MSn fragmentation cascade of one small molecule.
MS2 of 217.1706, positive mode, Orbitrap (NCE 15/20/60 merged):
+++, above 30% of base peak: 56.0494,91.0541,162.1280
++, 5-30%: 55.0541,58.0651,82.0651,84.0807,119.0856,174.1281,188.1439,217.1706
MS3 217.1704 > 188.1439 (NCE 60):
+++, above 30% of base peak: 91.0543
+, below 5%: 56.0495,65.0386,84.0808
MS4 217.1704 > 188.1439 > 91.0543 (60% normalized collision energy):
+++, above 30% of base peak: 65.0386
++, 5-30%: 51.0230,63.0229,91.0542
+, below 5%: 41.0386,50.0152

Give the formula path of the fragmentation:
C14H21N2+ -(CH3N)-> C13H18N+ -(C6H11N)-> C7H7+
Question: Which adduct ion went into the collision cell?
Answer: [M+H]+
Question: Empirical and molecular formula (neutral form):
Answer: C14H20N2
Question: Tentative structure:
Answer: c1ccc(C2CC2NC2CCNCC2)cc1
Question: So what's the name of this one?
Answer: GSK-LSD1
